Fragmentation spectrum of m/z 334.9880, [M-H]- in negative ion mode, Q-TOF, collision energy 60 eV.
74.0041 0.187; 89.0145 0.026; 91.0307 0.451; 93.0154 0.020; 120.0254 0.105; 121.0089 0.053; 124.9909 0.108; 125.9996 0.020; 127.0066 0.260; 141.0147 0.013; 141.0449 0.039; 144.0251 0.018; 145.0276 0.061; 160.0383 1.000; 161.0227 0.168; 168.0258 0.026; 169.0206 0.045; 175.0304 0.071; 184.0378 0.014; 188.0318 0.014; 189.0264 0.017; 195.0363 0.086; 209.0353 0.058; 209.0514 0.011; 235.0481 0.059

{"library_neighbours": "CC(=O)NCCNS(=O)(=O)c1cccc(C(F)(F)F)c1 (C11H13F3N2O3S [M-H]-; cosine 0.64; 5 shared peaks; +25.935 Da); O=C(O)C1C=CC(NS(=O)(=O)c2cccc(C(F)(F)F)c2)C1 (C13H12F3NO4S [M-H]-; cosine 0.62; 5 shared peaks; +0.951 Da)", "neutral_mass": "335.9947", "formula": "C12H8ClF3N2O2S", "precursor_ion": "C12H7ClF3N2O2S-", "rdbe": "8", "groups": "sulfonamide, benzene ring, pyridine, trifluoromethyl, aryl chloride", "smiles": "O=S(=O)(Nc1ncccc1Cl)c1cccc(C(F)(F)F)c1"}
